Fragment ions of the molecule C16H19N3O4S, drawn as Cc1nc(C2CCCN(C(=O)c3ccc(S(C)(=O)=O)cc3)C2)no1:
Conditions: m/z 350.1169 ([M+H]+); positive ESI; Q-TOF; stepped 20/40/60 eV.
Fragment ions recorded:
Big peaks (over 30%):
121.0294	183.0121 [C8H7O3S+]	308.1077 [C14H18N3O3S+]	350.1186 [C16H20N3O4S+]
Mid-size peaks (5 to 30%):
93.0342 [C6H5O+]
Small peaks (up to 5%):
92.0260	104.0261	120.0211
CCS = 184.1
